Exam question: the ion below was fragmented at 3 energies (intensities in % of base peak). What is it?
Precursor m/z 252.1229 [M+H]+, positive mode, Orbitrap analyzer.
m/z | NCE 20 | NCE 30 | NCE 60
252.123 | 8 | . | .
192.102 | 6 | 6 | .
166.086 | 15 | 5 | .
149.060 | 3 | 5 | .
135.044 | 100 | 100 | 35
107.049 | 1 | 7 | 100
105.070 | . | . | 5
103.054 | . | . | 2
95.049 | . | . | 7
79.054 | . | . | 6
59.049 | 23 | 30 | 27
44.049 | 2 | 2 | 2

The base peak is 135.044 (C8H7O2+) when the collision energy is low and 107.049 (C7H7O+) when it is high.
Formula: C13H17NO4
Smiles: c1cc(CN(C)C(=O)C(C)OC)ccc1C(=O)O
